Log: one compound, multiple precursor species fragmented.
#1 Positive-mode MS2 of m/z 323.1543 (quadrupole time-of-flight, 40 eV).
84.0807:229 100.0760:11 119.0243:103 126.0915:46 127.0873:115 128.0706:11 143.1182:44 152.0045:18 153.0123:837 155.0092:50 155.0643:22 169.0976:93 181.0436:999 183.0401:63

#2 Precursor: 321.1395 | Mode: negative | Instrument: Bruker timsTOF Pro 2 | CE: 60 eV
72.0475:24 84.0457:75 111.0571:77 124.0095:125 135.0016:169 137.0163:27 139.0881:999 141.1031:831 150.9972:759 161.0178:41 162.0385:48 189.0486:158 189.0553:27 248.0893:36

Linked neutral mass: 322.1470 from 323.1543 as [M+H]+, 322.1468 from 321.1395 as [M-H]-
formula: C15H22N4O2S
fragments: from the [M-H]- precursor, 150.9972 C6H3N2OS-, 141.1031 C7H13N2O-, 139.0881 C7H11N2O-, 135.0016 C6H3N2S-, 124.0095 C5H4N2S-
smiles: CCSc1ccc(NC(=O)N2CCCC(NC(C)=O)C2)cn1
